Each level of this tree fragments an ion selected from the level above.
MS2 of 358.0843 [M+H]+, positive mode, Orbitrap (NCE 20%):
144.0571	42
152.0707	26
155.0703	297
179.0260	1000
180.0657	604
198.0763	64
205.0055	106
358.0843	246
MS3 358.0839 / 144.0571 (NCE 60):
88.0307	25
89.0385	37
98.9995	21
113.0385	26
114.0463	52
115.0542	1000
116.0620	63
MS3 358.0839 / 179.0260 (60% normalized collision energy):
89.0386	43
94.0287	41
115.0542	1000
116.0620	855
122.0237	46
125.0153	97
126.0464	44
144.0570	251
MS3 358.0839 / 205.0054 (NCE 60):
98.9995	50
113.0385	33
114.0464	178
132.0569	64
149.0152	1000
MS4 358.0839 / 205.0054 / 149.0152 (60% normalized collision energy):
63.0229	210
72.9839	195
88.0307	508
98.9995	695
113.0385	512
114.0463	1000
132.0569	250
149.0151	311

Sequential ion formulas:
C19H17ClNO4+, minus C9H9NO3 gives C10H8ClO+
C19H17ClNO4+, minus C8H11NO2 gives C11H6ClO2+, minus C2O2 gives C9H6Cl+
formula	C19H16ClNO4
smiles	COc1cc(NC(=O)c2ccc(-c3ccc(Cl)cc3)o2)cc(OC)c1
